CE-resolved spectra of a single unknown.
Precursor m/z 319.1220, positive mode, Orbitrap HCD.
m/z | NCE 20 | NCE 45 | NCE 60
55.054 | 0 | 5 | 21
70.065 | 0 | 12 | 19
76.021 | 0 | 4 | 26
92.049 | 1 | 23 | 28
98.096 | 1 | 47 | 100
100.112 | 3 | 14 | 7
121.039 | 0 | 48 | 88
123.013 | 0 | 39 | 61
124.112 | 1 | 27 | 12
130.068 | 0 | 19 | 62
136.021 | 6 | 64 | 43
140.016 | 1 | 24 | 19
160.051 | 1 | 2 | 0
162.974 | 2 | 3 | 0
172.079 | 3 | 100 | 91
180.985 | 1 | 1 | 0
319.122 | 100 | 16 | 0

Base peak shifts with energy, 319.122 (C15H19N4O2S+) first, then 98.096 (C6H12N+) at the top of the ramp.
{"adduct": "[M+H]+", "fragments": "172.079 C8H14NOS+, 130.068 C6H12NS+, 124.112 C8H14N+, 123.013 C6H5NS+, 100.112 C6H14N+, 98.096 C6H12N+, 92.049 C6H6N+, 76.021 C2H6NS+", "formula": "C15H18N4O2S", "smiles": "O=C(CSc1nnc(-c2ccncc2)o1)N1CCCCCC1"}
